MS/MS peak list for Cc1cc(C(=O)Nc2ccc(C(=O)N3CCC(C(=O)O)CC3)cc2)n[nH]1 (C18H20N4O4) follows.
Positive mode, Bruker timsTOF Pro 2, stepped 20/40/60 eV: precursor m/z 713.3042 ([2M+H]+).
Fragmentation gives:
357.1563	100
228.0774	48
249.1242	9
120.0448	4
109.0401	2
